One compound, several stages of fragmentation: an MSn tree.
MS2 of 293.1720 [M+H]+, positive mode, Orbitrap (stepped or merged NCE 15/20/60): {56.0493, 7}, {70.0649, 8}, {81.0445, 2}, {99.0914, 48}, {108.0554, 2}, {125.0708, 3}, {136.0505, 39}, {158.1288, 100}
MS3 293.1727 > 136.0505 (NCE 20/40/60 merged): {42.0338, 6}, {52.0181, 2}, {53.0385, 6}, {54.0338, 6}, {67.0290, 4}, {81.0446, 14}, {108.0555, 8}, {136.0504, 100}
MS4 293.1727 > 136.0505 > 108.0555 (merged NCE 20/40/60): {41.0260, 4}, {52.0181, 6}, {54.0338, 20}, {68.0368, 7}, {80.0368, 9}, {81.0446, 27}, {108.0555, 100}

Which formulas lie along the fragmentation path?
C13H21N6O2+ -(C7H15N3O)-> C6H6N3O+ -(CO)-> C5H6N3+
Q: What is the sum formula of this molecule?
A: C13H20N6O2
Q: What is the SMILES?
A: CNC(=O)CN1CCN(C(=O)Nc2ccnnc2C)CC1
